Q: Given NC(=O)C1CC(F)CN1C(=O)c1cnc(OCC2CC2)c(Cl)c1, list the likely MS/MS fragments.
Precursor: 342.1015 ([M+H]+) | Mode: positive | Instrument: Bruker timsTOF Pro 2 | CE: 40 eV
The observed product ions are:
- over 30%: 163.0388 / 155.9851 / 88.0557
- 5 to 30%: 135.0433 / 133.0788 / 127.9913 / 107.0119 / 91.0540
- up to 5%: 143.0836 / 133.0749 / 128.0616 / 68.0489
Collision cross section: 179.1
